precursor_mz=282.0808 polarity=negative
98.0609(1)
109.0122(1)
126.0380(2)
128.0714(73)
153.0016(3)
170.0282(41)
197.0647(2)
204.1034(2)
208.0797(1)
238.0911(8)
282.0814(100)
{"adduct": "[M-H]-", "candidate_formulas": "C13H17NO4S (+0.9 ppm), C16H14ClN3 (+1.6 ppm), C11H14FN5OS (-7.9 ppm), C17H9N5 (+8.1 ppm), C11H20ClFNO2P (-8.3 ppm); 28 CHNOPSFCl formulas within 10 ppm", "formula": "C13H17NO4S", "fragments": "238.0911 C12H16NO2S-, 170.0282 C7H8NO2S-, 128.0714 C6H10NO2-", "smiles": "O=C(O)CC(NC(=O)CC1CCCO1)c1cccs1", "instrument": "Bruker timsTOF Pro 2", "collision_energy": "20 eV", "ccs": "167.7"}
